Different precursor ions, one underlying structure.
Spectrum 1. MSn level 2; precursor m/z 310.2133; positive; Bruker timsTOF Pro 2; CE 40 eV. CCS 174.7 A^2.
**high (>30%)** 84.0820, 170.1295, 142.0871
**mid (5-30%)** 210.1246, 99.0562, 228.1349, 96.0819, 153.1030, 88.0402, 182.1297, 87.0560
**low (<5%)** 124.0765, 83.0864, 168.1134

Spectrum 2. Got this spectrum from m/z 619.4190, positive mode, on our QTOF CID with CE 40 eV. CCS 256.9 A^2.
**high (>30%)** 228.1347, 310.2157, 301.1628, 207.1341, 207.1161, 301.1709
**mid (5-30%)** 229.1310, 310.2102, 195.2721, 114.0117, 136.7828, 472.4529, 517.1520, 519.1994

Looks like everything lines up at 309.2060 from 310.2133 as [M+H]+; 309.2059 from 619.4190 as [2M+H]+ neutral.
Question: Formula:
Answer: C16H27N3O3
Question: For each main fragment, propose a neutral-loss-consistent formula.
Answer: from the [M+H]+ precursor, 210.1246 C10H16N3O2+; 170.1295 C8H16N3O+; 142.0871 C7H12NO2+; 99.0562 C4H7N2O+; 84.0820 C5H10N+
Question: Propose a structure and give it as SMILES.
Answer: C1CC(N2CCNC2=O)CN(C(=O)COC2CCCCC2)C1
